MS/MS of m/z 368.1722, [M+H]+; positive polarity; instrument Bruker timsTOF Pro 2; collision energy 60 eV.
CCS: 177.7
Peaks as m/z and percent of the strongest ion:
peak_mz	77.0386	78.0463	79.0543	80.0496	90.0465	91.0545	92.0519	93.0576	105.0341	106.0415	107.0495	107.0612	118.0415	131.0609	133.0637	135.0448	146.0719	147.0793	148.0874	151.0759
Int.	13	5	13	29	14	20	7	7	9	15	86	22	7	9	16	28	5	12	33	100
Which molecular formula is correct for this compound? C19H21N5O3. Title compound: 3-(3,4-dimethoxyphenyl)-N-[3-(5-methyl-1H-1,2,3,4-tetrazol-1-yl)phenyl]propanamide. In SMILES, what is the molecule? COc1ccc(CCC(=O)Nc2cccc(-n3nnnc3C)c2)cc1OC.
